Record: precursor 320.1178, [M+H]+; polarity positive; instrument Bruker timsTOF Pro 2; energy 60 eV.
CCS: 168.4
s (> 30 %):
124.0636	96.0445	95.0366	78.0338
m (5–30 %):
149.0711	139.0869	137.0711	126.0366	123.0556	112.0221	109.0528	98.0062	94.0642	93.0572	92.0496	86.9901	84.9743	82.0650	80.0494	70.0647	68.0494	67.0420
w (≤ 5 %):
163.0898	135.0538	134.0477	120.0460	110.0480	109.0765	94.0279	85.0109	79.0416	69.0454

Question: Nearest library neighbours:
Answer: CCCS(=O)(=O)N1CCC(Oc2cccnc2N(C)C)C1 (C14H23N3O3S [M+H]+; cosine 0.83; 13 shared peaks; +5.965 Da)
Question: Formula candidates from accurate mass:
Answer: C14H23ClNO3P (+0.4 ppm), C14H17N5O2S (+0.7 ppm), C8H20Cl2FN7O (+4.6 ppm), C7H17F3N7O2P (-8.8 ppm); 52 CHNOPSFCl formulas within 10 ppm
Question: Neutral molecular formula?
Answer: C14H17N5O2S
Question: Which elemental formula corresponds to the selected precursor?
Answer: C14H18N5O2S+
Question: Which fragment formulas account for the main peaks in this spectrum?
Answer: 139.0869 C7H11N2O+, 96.0445 C5H6NO+, 78.0338 C5H4N+
Question: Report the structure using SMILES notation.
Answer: c1ccnc(N(C)C)c1OC1CCN(C(=O)c2cnns2)C1
